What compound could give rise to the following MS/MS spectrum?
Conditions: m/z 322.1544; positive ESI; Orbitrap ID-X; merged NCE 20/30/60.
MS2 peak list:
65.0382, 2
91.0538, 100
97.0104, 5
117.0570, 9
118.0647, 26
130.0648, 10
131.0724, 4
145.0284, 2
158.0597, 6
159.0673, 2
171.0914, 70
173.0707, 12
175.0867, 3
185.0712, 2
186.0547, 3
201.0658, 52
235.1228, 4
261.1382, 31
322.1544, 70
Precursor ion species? [M+H]+. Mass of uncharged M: 321.1477. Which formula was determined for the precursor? C19H20N3O2+. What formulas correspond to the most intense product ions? 201.0658 C11H9N2O2+; 171.0914 C11H11N2+; 130.0648 C9H8N+; 118.0647 C8H8N+; 91.0538 C7H7+. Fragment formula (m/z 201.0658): C11H9N2O2+. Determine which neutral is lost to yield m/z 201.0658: C8H11N. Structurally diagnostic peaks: 91.0538 = benzyl/tropylium. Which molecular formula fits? C19H19N3O2. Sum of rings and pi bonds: 12. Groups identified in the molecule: carbamate, benzene ring, imidazole. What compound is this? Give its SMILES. CC(NC(=O)OCc1ccccc1)c1ncc(-c2ccccc2)[nH]1.
